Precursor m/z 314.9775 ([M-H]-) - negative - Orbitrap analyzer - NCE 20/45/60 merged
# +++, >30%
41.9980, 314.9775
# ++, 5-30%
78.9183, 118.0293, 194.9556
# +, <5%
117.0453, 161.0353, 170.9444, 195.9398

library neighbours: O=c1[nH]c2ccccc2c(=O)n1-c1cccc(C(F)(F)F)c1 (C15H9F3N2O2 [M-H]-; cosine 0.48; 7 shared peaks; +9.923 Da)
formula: C14H9BrN2O2
fragments: 78.9183 Br-; 41.9980 CNO-
diagnostic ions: 78.9183 = bromide, 41.9980 = cyanate
smiles: O=c1[nH]c2ccccc2c(=O)n1-c1ccc(Br)cc1
